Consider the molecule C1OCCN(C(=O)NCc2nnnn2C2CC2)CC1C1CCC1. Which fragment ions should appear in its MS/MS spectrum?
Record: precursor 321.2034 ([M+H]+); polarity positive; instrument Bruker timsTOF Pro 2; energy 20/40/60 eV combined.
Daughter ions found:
74.060 4 C3H8NO+
81.070 2 C6H9+
83.025 4 C3H3N2O+
88.040 4 C3H6NO2+
93.070 4 C7H9+
95.086 39 C7H11+
102.055 12 C4H8NO2+
123.055 4 C6H7N2O+
156.139 100 C9H18NO+
166.073 43 C6H8N5O+
182.118 37 C10H16NO2+
321.204 19 C15H25N6O2+
CCS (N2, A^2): 174.4
